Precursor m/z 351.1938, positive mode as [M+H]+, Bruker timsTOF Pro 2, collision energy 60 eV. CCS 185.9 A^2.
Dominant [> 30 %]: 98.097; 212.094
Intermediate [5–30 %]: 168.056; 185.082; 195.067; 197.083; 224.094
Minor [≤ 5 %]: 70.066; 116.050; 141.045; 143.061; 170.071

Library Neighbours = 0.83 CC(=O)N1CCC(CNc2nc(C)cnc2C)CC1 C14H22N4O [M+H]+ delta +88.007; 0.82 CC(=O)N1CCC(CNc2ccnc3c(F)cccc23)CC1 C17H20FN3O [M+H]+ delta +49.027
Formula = C19H22N6O
Precursor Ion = C19H23N6O+
Fragments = 224.094 C12H10N5+, 212.094 C11H10N5+, 195.067 C11H7N4+, 185.082 C10H9N4+, 98.097 C6H12N+
Smiles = CC(=O)N1CCC(CNc2ncnc3c2ncn3-c2ccccc2)CC1
